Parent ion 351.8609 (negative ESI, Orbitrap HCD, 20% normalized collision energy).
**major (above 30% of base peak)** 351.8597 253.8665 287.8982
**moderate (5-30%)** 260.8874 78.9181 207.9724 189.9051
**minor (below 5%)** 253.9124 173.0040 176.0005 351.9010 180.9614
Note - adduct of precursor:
[M-H]-
Determine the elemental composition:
C8H5BrClN3O2S2
Output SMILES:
O=S(=O)(Nc1nccs1)c1cnc(Cl)c(Br)c1
